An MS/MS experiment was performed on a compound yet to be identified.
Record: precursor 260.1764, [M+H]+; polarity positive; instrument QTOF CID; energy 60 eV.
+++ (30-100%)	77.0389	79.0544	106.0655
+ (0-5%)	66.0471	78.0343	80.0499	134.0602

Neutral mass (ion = [M+H]+): 260.1764 - 1.0073 = 259.1691 Da.
Mass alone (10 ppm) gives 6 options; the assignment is C15H21N3O, error +2.6 ppm, RDBE 7.
Interpretation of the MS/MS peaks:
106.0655 C7H8N+, loss of C8H14N2O
79.0544 C6H7+, loss of C9H15N3O
77.0389 C6H5+, loss of C9H17N3O
Which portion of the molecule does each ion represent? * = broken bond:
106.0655 *c1ccc(C)nc1C
Conclusion: N-cyclopropyl-2,6-dimethyl-N-(pyrrolidin-3-yl)pyridine-3-carboxamide, C15H21N3O, Cc1ccc(C(=O)N(C2CC2)C2CCNC2)c(C)n1.
